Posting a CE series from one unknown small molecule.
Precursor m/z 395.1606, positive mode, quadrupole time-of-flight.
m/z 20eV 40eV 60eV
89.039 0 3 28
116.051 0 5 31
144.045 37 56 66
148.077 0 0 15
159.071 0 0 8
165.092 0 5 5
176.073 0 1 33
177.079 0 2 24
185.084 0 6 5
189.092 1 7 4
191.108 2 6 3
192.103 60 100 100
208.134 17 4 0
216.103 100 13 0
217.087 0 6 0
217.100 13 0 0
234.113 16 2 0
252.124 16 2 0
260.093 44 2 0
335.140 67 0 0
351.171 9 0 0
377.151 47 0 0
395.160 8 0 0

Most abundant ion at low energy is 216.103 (C13H14NO2+); at high energy it is 192.103 (C11H14NO2+).
- Adduct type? [M+H]+
- MS2 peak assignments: 377.151 C22H21N2O4+; 335.140 C20H19N2O3+; 260.093 C14H14NO4+; 252.124 C13H18NO4+; 234.113 C13H16NO3+; 216.103 C13H14NO2+; 208.134 C12H18NO2+; 192.103 C11H14NO2+
- Elemental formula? C22H22N2O5
- Propose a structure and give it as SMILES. COc1cc2c(cc1OC)C(CC(=O)O)N(C(=O)c1cc3ccccc3[nH]1)CC2
